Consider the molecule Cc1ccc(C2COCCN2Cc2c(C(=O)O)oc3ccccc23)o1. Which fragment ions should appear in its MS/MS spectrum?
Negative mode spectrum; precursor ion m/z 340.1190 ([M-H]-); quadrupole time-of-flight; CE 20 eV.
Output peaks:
        MZ    rel_int      label
================================
  107.0489          3     C7H7O-
  147.0449        100    C9H7O2-
  248.1026          3
  264.1031          5 C17H14NO2-
  266.1181         49 C17H16NO2-
  268.0984         10 C16H14NO3-
  296.1286         45 C18H18NO3-
  340.1176          6 C19H18NO5-
